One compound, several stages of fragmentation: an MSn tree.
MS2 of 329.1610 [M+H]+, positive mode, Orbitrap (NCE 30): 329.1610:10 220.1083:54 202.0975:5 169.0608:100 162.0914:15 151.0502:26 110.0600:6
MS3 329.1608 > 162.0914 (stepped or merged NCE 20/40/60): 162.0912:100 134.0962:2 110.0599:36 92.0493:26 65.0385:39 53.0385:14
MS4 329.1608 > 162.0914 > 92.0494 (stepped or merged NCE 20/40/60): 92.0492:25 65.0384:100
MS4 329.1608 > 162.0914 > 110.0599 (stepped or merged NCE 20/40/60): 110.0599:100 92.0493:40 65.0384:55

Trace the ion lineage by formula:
C17H21N4O3+ -(C7H9N3O2)-> C10H12NO+ -(C4H6O)-> C6H6N+
C17H21N4O3+ -(C7H9N3O2)-> C10H12NO+ -(C4H4)-> C6H8NO+
formula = C17H20N4O3
smiles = Cc1cccc(OC2CCN(C(=O)c3cc4n(n3)CCCO4)C2)n1
